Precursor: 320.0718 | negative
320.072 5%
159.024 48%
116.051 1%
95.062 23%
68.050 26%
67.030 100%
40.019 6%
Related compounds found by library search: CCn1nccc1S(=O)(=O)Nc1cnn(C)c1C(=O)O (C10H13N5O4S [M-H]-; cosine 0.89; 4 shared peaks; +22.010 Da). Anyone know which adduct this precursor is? [M-H]-. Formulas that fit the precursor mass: C7H21ClN5O3PS (-0.2 ppm), C14H21ClFNS2 (+0.9 ppm), C14H15N3O4S (+2.3 ppm); 39 CHNOPSFCl formulas within 5 ppm. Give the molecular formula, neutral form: C14H15N3O4S. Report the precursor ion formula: C14H14N3O4S-. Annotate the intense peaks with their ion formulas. 159.024 C5H7N2O2S-; 95.062 C5H7N2-; 67.030 C3H3N2-. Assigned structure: CCn1nccc1S(=O)(=O)N1c2ccccc2CC1C(=O)O. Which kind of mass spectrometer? Orbitrap ID-X, MSn scans merged into one pseudo-MS2. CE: NCE 15/20/30/40/60 merged.
